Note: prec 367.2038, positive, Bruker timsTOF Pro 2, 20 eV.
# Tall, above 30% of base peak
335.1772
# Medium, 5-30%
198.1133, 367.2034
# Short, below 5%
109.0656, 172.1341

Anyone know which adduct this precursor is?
[M+H]+
Write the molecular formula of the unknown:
C19H27FN2O4
What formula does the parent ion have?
C19H28FN2O4+
What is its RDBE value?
7
Assigned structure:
COC(CNC(=O)N1CCOCC2(CCOCC2)C1)c1ccc(F)cc1
